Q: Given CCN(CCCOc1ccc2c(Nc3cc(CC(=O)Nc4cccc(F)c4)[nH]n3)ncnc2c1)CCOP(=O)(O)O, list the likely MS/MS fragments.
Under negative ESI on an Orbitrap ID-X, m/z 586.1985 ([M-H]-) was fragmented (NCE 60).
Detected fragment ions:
MAJOR (>30%):
78.9585	240.0883
MODERATE (5-30%):
238.0727	239.0805	266.0673	369.2030
MINOR (<5%):
62.9636	160.0512	210.0668	212.0820
